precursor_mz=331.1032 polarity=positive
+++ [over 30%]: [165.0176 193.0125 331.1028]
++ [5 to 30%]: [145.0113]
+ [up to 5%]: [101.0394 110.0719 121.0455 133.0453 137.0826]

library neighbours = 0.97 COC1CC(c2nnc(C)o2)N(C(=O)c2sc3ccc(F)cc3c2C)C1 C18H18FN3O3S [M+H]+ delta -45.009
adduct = [M+H]+
formula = C16H15FN4OS
precursor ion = C16H16FN4OS+
fragments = 193.0125 C10H6FOS+, 165.0176 C9H6FS+
smiles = Cc1c(C(=O)N2CCn3c(C)nnc3C2)sc2cccc(F)c12
instrument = Bruker timsTOF Pro 2
collision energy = 20/40/60 eV combined
ccs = 178.0
